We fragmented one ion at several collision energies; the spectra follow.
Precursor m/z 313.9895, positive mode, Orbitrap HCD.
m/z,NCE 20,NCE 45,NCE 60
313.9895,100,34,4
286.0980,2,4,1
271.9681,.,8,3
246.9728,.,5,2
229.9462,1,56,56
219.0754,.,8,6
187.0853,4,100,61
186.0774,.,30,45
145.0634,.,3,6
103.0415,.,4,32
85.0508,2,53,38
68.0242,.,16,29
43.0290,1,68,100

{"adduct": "[M+H]+", "formula": "C9H8IN5", "smiles": "Nc1nc(N)nc(-c2ccc(I)cc2)n1"}
